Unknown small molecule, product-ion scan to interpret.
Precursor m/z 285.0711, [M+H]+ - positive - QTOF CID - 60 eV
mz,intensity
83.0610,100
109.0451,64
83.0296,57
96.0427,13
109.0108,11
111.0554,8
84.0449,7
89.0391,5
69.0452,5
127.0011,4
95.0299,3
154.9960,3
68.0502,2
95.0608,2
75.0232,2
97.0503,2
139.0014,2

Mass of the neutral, [M+H]+ basis: 285.0711 - 1.0073 = 284.0638 Da
46 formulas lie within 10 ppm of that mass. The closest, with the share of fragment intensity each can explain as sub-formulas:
C7H8F4N6O2 -2.3 ppm, 99%
C12H13FN2O3S +2.6 ppm, 100%
C8H12F3N4O2P -4.1 ppm, 100%
C10H10F2N6S -6.2 ppm, 100%
C10H10F2N6S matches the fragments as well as C12H13FN2O3S; still, the formula is C12H13FN2O3S (+2.6 ppm, RDBE 7).
MS2 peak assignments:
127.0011 C6H4FS+, loss of C6H10N2O3
111.0554 C5H7N2O+, loss of C7H7FO2S
109.0451 C7H6F+, loss of C5H8N2O3S; fluorobenzyl
109.0108 C6H5S+, loss of C6H9FN2O3
96.0427 C5H6NO+, loss of C7H8FNO2S
89.0391 C7H5+, loss of C5H9FN2O3S
84.0449 C4H6NO+, loss of C8H8FNO2S
83.0610 C4H7N2+, loss of C8H7FO3S
69.0452 C3H5N2+, loss of C9H9FO3S
Explained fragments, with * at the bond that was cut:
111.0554 *NCc1ocnc1C
109.0451 *c1cccc(F)c1C
96.0427 *Cc1ocnc1C
89.0391 *c1cccc(*)c1C
Structure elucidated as Cc1ncoc1CNS(=O)(=O)c1cccc(F)c1C; its formula is C12H13FN2O3S.
